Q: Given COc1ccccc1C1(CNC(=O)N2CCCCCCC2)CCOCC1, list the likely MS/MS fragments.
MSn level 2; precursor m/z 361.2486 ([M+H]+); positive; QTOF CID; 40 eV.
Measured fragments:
187.1123 <5> 175.1122 <3> 172.0887 <3> 161.0970 <3>
159.0810 <5> 157.1339 <12> 140.1078 <100> 135.0440 <3>
121.0651 <4> 114.1285 <14> 112.1126 <20> 98.0968 <4>
98.0603 <3> 97.1018 <11> 95.0861 <9> 84.0817 <8>
